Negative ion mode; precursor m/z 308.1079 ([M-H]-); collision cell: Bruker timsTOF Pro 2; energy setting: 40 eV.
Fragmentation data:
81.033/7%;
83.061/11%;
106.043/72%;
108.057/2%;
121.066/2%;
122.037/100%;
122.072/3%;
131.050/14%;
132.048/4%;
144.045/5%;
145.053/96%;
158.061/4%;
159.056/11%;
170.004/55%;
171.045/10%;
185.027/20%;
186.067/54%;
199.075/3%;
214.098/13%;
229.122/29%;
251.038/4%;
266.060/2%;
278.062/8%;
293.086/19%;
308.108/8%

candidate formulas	C14H19N3O3S (+1.5 ppm), C16H20ClNO3 (+6.5 ppm), C14H16FN3O4 (+8.7 ppm); 38 CHNOPSFCl formulas within 10 ppm
formula	C14H19N3O3S
precursor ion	C14H18N3O3S-
groups	methoxy; sulfonamide; benzene ring; pyrazole
smiles	c1(NS(=O)(=O)c2ccc(OC)c(C)c2)ccnn1C(C)C
